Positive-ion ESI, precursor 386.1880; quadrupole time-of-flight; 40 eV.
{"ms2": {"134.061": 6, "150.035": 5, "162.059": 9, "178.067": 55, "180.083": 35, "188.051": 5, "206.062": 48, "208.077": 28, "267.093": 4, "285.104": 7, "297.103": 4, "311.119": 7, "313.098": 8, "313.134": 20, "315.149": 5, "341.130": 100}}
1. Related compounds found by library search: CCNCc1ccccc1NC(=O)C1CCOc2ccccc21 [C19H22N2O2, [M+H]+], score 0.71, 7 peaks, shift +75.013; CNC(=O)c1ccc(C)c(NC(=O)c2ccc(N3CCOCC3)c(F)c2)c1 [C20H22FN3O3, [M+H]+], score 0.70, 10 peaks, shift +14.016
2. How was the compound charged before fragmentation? [M+H]+
3. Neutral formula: C21H24FN3O3
4. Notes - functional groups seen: amide, aniline nitrogen, benzene ring, morpholine, aryl fluoride
5. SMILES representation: CCNC(=O)c1ccc(C)c(NC(=O)c2cc(F)cc(N3CCOCC3)c2)c1
